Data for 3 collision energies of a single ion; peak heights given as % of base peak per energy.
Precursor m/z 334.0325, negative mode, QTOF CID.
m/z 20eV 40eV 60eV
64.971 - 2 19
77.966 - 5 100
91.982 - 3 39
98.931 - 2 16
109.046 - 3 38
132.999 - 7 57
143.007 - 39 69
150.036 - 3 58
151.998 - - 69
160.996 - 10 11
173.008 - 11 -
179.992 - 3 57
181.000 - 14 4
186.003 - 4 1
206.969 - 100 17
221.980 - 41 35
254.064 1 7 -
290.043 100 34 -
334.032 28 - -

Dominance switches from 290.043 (C12H14ClFNO2S-) to 77.966 (NO2S-) across the collision energy range.
Q: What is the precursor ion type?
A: [M-H]-
Q: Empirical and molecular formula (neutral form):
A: C13H15ClFNO4S
Q: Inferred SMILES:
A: Cc1cc(S(=O)(=O)N2CC(C)C(C(=O)O)C2)c(Cl)cc1F
